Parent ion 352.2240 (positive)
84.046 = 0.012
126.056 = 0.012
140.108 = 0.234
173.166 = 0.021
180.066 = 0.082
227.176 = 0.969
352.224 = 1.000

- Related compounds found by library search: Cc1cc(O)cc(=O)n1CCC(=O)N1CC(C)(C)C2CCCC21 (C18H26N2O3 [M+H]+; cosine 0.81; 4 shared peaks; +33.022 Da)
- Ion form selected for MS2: [M+H]+
- neutral_monoisotopic_mass: 351.2158
- Possible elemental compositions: C11H29N9O2S (+0.7 ppm), C18H35ClFNS (+1.3 ppm), C18H29N3O4 (+2.6 ppm), C11H26FN9O3 (+7.0 ppm), C18H32ClF2NO (+7.6 ppm); 26 CHNOPSFCl formulas within 10 ppm
- Assigned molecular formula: C18H29N3O4
- From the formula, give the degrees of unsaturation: 6
- In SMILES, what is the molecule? Cc1cc(O)cc(=O)n1CCC(=O)NCC(C(C)C)N1CCOCC1
- Which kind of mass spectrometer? Bruker timsTOF Pro 2
- CE: 20 eV
- Collision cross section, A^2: 180.7
